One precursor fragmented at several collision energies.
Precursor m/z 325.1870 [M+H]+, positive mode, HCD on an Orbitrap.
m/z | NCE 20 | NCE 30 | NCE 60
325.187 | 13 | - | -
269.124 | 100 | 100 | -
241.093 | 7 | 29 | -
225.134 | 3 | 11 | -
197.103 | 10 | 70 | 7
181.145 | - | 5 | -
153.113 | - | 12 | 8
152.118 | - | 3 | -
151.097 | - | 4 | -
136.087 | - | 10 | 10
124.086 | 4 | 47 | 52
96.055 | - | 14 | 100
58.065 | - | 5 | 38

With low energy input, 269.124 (C11H17N4O4+) is the prominent product ion; with high energy input, 96.055 (C4H6N3+) is.
What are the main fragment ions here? 269.124 C11H17N4O4+, 241.093 C9H13N4O4+, 225.134 C10H17N4O2+, 197.103 C8H13N4O2+, 153.113 C7H13N4+, 124.086 C6H10N3+, 96.055 C4H6N3+, 58.065 C3H8N+. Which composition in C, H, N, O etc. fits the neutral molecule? C15H24N4O4. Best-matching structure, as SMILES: CCOC(=O)n1nc(N)c2c1C(C)(C)N(C(=O)OC(C)(C)C)C2.
